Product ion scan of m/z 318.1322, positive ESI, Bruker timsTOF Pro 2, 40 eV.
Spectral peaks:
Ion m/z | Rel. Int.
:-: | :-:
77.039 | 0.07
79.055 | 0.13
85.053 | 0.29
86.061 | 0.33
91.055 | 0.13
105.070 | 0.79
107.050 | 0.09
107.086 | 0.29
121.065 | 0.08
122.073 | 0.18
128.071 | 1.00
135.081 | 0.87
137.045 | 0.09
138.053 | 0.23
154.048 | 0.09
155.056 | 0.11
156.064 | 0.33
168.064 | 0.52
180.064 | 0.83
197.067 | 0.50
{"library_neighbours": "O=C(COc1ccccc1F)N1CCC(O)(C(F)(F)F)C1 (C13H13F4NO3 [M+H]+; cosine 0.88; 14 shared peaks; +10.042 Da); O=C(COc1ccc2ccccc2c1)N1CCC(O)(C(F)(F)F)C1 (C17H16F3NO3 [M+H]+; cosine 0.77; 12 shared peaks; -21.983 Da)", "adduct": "[M+H]+", "candidate_formulas": "C10H22ClF2N5S (-1.0 ppm), C9H23N3O7S (-2.4 ppm), C15H18F3NO3 (+3.3 ppm), C18H23NS2 (-7.2 ppm); 45 CHNOPSFCl formulas within 10 ppm", "formula": "C15H18F3NO3", "groups": "amide, alcohol, benzene ring, pyrrolidine, trifluoromethyl", "smiles": "Cc1cccc(C)c1OCC(=O)N1CCC(O)(C(F)(F)F)C1"}
